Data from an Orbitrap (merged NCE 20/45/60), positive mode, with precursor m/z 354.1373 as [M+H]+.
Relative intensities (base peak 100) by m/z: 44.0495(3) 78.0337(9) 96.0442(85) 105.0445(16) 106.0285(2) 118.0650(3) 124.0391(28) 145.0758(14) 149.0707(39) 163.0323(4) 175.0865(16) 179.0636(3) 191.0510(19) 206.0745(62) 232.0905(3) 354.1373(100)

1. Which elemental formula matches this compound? C18H19N5OS
2. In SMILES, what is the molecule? CCc1cc2c(N3CCN(C(=O)c4ccccn4)CC3)ncnc2s1
